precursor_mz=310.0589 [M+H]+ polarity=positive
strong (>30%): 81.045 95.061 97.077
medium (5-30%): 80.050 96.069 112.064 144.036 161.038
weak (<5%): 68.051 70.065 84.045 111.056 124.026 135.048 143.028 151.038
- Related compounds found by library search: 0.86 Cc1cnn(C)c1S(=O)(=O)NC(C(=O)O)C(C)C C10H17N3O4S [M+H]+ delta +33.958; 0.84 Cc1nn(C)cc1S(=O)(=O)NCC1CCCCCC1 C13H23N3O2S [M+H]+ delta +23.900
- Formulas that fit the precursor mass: C13H12ClN3O4 (0.0 ppm), C10H14F2N3O2PS (+1.2 ppm), C9H10F3N5O2S (+2.9 ppm), C10H19Cl2F2NOS (-5.3 ppm), C9H5F2N9O2 (-5.8 ppm); 64 CHNOPSFCl formulas within 10 ppm
- Candidate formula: C9H10F3N5O2S
- Which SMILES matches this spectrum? Cc1cnn(C)c1S(=O)(=O)Nc1c[nH]nc1C(F)(F)F
- Instrument: Bruker timsTOF Pro 2
- Energy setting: 60 eV
- Collision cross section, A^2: 155.9
